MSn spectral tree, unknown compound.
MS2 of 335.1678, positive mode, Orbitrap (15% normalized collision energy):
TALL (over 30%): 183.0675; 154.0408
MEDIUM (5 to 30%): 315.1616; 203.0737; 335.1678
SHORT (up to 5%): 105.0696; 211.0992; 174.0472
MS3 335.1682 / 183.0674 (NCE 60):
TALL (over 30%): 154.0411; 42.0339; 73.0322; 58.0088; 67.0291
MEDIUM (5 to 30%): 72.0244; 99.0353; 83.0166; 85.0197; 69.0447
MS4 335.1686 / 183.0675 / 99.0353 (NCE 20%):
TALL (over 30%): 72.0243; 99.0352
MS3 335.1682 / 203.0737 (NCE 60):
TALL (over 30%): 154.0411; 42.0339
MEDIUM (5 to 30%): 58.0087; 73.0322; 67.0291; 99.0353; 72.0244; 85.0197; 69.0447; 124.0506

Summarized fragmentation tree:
C17H21F2N4O+, minus C10H13F gives C7H8FN4O+, minus C3H4N2O gives C4H4FN2+
C17H21F2N4O+, minus C10H12 gives C7H9F2N4O+
adduct: [M+H]+
formula: C17H20F2N4O
smiles: Cn1ncc(NC(=O)N2CC(C)(C)C2c2ccccc2)c1C(F)F
